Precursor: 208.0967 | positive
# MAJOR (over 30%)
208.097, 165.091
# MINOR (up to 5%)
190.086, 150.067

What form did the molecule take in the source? [M+H]+
What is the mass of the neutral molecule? 207.0895
Composition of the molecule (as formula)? C11H13NO3
Looking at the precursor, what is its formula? C11H14NO3+
Key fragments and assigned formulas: 165.091 C10H13O2+, 150.067 C9H10O2+
Which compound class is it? Organoheterocyclic compounds / Isoquinolines and derivatives
Name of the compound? Corydaldine
Can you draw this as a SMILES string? COc1cc2c(cc1OC)C(=O)NCC2
Which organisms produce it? Aristolochia littoralis, Aristolochia elegans
MS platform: Orbitrap ID-X
Energy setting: NCE 20
